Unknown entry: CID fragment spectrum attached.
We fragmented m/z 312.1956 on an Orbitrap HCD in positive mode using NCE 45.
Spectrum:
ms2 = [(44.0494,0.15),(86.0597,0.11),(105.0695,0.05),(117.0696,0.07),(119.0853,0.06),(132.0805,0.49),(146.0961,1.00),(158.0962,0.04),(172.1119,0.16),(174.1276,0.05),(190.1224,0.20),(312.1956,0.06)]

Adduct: [M+H]+
Neutral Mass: 311.1885
Precursor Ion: C20H26NO2+
Fragments: 190.1224 C12H16NO+, 146.0961 C10H12N+, 132.0805 C9H10N+
Formula: C20H25NO2
Rdbe: 9
Groups: alcohol; tertiary amine; benzene ring
Smiles: Cc1cccc(C)c1OCC(O)CN1CCc2ccccc2C1
Name: 1-(3,4-dihydroisoquinolin-2(1H)-yl)-3-(2,6-dimethylphenoxy)propan-2-ol
